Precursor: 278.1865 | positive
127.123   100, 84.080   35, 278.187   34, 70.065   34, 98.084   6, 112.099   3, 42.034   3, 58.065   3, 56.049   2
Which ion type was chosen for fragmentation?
[M+H]+
Possible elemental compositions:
C15H23N3O2 (+0.7 ppm), C8H23N9S (-1.8 ppm), C12H24FN3O3 (-3.4 ppm), C10H24ClN7 (+3.8 ppm)
Formula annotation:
C15H23N3O2
Identify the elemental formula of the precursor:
C15H24N3O2+
What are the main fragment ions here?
127.123 C7H15N2+; 112.099 C6H12N2+; 98.084 C5H10N2+; 84.080 C5H10N+; 70.065 C4H8N+
Detected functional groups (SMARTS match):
amide; phenol; tertiary amine; benzene ring; piperazine
Inferred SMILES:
CC(C(=O)NCc1cccc(O)c1)N1CCN(C)CC1
Which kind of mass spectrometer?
Orbitrap ID-X
Energy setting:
stepped or merged NCE 20/30/60
